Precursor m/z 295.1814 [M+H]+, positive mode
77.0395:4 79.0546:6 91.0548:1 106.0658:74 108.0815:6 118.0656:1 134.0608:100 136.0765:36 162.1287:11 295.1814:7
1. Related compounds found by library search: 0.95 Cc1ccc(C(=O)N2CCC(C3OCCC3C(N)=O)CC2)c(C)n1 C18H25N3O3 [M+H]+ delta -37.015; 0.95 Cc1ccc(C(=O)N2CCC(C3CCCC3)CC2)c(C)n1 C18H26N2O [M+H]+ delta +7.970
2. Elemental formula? C19H22N2O
3. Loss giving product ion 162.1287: C8H7NO
4. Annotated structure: Cc1ccc(C(=O)N2CCC(c3ccccc3)CC2)c(C)n1
5. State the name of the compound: 2,6-dimethyl-3-(4-phenylpiperidine-1-carbonyl)pyridine
6. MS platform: Bruker timsTOF Pro 2
7. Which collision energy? 40 eV
